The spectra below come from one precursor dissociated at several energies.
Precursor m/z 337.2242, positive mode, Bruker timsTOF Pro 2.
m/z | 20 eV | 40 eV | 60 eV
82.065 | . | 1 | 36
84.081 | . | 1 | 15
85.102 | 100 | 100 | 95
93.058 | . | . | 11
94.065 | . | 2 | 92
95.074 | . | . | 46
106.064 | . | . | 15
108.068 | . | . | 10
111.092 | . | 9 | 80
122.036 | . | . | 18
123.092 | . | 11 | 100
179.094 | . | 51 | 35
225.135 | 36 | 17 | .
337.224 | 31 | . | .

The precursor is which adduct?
[M+H]+
Write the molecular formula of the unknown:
C17H28N4O3
Assigned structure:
CCOC(=O)c1nc(C2CCN(C(=O)C(C)(C)C(C)C)CC2)n[nH]1
Proposed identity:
ethyl 3-[1-(2,2,3-trimethylbutanoyl)piperidin-4-yl]-1H-1,2,4-triazole-5-carboxylate
